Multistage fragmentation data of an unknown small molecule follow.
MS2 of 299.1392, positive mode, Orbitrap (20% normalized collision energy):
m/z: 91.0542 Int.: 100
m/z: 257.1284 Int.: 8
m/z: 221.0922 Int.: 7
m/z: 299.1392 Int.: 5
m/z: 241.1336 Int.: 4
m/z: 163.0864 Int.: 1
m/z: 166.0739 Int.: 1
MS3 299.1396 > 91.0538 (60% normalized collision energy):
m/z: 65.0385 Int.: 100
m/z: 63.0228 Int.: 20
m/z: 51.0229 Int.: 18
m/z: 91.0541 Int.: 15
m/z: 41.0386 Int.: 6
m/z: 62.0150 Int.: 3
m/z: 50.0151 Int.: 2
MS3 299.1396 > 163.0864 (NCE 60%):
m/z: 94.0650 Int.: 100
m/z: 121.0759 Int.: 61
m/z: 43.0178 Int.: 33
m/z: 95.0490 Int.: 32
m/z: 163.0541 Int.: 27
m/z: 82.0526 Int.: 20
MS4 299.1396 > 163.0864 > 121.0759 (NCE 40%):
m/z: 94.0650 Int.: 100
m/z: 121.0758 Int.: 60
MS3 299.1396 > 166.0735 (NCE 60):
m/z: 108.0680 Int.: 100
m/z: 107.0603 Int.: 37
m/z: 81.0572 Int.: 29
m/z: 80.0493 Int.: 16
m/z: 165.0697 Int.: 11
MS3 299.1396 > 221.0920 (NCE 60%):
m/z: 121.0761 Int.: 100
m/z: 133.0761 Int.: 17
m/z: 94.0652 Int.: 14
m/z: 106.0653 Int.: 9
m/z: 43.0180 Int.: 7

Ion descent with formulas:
C17H19N2O3+ -(C10H12N2O3)-> C7H7+
C17H19N2O3+ -(C8H8O2)-> C9H11N2O+ -(C2H2O)-> C7H9N2+
C17H19N2O3+ -(C9H9O)-> C8H10N2O2+
C17H19N2O3+ -(C6H6)-> C11H13N2O3+
Adduct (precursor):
[M+H]+
What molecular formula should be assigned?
C17H18N2O3
What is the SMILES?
C(=O)(COCc1ccccc1)Nc1ccc(NC(C)=O)cc1
